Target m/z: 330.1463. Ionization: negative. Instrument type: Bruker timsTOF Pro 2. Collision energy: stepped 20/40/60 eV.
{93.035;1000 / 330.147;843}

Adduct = [M-H]-
Formula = C17H21N3O4
Groups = carboxylic acid, tertiary amine, benzene ring, morpholine, pyrazole
Smiles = Cn1cc(C2CN(CCOc3cccc(C(=O)O)c3)CCO2)cn1
